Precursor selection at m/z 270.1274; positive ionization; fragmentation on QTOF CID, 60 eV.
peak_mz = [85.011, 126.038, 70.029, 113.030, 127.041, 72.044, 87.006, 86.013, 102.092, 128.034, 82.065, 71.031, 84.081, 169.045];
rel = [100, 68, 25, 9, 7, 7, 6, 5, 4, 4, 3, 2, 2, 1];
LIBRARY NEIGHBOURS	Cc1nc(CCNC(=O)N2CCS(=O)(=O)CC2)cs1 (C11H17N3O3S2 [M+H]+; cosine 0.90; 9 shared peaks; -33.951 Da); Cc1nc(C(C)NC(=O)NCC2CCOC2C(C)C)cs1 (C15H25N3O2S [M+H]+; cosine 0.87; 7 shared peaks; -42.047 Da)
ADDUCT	[M+H]+
NEUTRAL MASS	269.1198
CANDIDATE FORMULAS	C12H19N3O2S (+1.2 ppm), C7H14F3N7O (-4.0 ppm), C14H20ClNO2 (+6.9 ppm); 19 CHNOPSFCl formulas within 10 ppm
FORMULA	C12H19N3O2S
SMILES	Cc1nc(CCNC(=O)N2CCOCC2C)cs1
NAME	3-methyl-N-[2-(2-methyl-1,3-thiazol-4-yl)ethyl]morpholine-4-carboxamide
